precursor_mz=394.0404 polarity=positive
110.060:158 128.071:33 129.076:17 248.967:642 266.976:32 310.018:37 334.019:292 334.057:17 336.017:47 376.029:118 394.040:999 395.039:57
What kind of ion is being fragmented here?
[M+H]+
Formula:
C16H16BrN3O4
What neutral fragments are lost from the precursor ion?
C2H4O2 (acetic acid) to 334.019
Determine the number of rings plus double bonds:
10
Which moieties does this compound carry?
carboxylic acid, amide, benzene ring, morpholine, pyrazole, aryl bromide
What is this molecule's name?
2-{4-[1-(3-bromophenyl)-1H-pyrazole-3-carbonyl]morpholin-2-yl}acetic acid
Structure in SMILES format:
O=C(O)CC1CN(C(=O)c2ccn(-c3cccc(Br)c3)n2)CCO1
Instrument:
Bruker timsTOF Pro 2
Which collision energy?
20 eV
CCS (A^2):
182.6
